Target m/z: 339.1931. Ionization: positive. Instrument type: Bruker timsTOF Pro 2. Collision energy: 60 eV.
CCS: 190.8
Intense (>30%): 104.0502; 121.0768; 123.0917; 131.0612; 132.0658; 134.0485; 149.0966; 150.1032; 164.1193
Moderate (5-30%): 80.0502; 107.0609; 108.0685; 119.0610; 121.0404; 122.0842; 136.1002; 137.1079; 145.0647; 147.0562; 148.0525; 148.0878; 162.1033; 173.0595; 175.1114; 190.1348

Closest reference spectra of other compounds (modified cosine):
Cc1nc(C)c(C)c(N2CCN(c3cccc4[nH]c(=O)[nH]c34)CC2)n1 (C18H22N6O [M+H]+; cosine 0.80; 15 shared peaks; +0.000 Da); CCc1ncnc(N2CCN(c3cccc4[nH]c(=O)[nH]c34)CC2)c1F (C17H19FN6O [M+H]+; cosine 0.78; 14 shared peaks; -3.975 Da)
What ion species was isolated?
[M+H]+
Candidate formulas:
C18H22N6O (+0.9 ppm), C14H27FN2O6 (+1.5 ppm), C17H26F4O2 (-3.2 ppm), C20H31ClS (+6.9 ppm); 36 CHNOPSFCl formulas within 10 ppm
Deduce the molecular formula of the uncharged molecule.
C18H22N6O
Parent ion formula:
C18H23N6O+
Double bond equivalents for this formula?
11
2D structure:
CCc1cc(N2CCN(c3cccc4[nH]c(=O)[nH]c34)CC2)nc(C)n1
